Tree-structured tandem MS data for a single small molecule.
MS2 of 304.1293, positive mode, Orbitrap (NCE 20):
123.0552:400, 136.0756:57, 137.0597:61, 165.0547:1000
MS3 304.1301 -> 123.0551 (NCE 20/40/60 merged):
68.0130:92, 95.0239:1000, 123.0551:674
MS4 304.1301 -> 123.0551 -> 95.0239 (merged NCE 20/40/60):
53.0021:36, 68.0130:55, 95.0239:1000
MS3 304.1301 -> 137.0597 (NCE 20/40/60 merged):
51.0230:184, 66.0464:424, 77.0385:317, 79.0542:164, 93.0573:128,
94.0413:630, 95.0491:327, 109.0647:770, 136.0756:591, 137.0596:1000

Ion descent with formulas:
C15H18N3O4+ -(C9H11NO3)-> C6H7N2O+ -(C2H4)-> C4H3N2O+
C15H18N3O4+ -(C7H9N3O2)-> C8H9O2+
Question: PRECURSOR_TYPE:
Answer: [M+H]+
Question: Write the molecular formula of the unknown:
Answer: C15H17N3O4
Question: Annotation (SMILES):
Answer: CCn1cc(C(=O)NC(C(=O)O)c2ccc(OC)cc2)cn1
